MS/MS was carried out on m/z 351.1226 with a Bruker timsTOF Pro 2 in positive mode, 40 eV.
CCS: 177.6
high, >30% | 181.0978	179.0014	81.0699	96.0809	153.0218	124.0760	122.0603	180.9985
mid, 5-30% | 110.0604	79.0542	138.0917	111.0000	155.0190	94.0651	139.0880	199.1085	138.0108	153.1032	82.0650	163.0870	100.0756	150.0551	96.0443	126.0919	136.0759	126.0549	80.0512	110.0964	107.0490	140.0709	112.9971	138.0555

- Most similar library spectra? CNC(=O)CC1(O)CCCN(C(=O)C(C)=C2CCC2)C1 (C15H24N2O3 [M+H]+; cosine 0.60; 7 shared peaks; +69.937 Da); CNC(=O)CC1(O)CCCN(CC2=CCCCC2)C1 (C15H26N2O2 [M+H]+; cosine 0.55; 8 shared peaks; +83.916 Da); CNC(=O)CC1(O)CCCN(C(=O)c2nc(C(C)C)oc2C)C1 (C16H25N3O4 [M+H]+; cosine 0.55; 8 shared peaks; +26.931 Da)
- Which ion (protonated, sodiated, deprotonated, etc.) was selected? [M+H]+
- What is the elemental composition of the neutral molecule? C16H19ClN4O3
- Please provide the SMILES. CNC(=O)CC1(O)CCCN(c2nc(-c3cccc(Cl)c3)no2)C1
